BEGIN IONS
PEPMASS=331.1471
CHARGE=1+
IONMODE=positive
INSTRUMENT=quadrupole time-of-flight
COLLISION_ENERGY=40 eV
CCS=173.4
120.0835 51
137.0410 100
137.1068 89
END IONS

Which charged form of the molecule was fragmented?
[M+H]+
So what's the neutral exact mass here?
330.1380
Give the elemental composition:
C18H19FN2O3
The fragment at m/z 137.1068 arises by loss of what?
C10H7FO3
In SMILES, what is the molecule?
CNC(=O)C(NCc1cc(F)cc2c1OCOC2)c1ccccc1
Identify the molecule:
2-{[(6-fluoro-2,4-dihydro-1,3-benzodioxin-8-yl)methyl]amino}-N-methyl-2-phenylacetamide
